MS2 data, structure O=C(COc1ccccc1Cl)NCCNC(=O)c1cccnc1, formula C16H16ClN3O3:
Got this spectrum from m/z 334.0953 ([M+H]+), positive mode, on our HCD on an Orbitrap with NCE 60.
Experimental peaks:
44.0493, 4 = C2H6N+
51.0227, 3
78.0334, 60 = C5H4N+
79.0412, 6 = C5H5N+
84.0678, 25 = C4H8N2+
85.0518, 27 = C4H7NO+
96.0439, 7
106.0283, 100 = C6H4NO+
113.0148, 3 = C6H6Cl+
123.0549, 2 = C6H7N2O+
141.0097, 9 = C7H6ClO+
147.0547, 2 = C8H7N2O+
149.0705, 29 = C8H9N2O+
